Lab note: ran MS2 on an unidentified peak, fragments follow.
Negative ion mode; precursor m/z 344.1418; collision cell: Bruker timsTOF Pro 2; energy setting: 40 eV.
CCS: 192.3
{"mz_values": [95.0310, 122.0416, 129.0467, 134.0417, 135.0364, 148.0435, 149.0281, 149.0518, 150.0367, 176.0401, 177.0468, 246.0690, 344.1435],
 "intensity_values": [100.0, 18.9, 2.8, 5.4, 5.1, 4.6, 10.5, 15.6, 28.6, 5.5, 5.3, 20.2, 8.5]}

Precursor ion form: [M-H]-. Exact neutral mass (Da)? 345.1489. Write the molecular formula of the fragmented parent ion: C18H19FN3O3-. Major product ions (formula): 246.0690 C12H9FN3O2-, 177.0468 C9H6FN2O-, 176.0401 C9H5FN2O-, 149.0518 C8H6FN2-, 95.0310 C6H4F-. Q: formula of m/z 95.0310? C6H4F-. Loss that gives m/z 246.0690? C6H10O. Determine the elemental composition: C18H20FN3O3. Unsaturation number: 10. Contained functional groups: amide; phenol; benzene ring; pyrazole; aryl fluoride. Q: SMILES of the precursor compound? CC1CC2(CO1)CC(NC(=O)c1nn(-c3ccc(F)cc3)cc1O)C2.
